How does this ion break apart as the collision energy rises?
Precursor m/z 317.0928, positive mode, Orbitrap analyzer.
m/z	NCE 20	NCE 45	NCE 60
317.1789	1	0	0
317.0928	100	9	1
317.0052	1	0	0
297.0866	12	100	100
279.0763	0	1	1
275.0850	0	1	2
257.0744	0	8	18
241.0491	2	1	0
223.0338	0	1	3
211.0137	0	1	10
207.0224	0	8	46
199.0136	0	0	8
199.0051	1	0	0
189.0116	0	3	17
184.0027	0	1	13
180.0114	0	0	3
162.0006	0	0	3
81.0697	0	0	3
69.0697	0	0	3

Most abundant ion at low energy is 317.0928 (C14H16F3N2OS+); at high energy it is 297.0866 (C14H15F2N2OS+).
Q: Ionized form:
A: [M+H]+
Q: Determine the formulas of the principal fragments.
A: 297.0866 C14H15F2N2OS+; 257.0744 C14H13N2OS+; 184.0027 C8H4F2NS+
Q: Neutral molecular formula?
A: C14H15F3N2OS
Q: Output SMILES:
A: OCC1CCN(c2nc3c(C(F)(F)F)cccc3s2)CC1
